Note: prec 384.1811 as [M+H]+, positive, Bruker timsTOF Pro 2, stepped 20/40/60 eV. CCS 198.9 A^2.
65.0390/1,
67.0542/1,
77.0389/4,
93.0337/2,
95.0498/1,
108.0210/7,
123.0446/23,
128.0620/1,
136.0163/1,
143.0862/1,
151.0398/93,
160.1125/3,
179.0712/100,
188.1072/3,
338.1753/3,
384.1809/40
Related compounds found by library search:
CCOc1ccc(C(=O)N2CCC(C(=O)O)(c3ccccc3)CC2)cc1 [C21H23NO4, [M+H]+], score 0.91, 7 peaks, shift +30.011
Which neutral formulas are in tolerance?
C13H27FN5O5P (+1.1 ppm), C22H25NO5 (+1.4 ppm), C15H22FN7O4 (+5.5 ppm), C12H26ClF4N5O2 (+7.1 ppm), C9H25ClF3N9O2 (-8.8 ppm); 69 CHNOPSFCl formulas within 10 ppm
Identify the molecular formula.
C22H25NO5
Major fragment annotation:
179.0712 C10H11O3+, 151.0398 C8H7O3+, 123.0446 C7H7O2+, 108.0210 C6H4O2+, 77.0389 C6H5+
Any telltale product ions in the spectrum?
77.0389 = phenyl
Structure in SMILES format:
CCOc1ccc(C(=O)N2CCC(C(=O)O)(c3ccccc3)CC2)cc1OC
